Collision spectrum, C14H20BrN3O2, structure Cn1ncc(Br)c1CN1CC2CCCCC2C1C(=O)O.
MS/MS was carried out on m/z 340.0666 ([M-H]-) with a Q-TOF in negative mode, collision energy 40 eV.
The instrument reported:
mz,intensity
78.919,999
131.945,115
158.956,190
180.103,54
340.068,128
Ion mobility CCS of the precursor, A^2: 171.5
